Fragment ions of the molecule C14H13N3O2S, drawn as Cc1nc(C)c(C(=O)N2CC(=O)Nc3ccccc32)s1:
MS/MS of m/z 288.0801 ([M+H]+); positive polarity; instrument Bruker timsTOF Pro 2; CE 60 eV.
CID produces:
65.039 <4> / 70.995 <66> / 73.011 <5> / 77.039 <5> / 92.050 <24> / 102.034 <5> / 112.022 <45> / 114.037 <11> / 119.061 <100> / 129.045 <9> / 140.017 <12> / 147.056 <18>
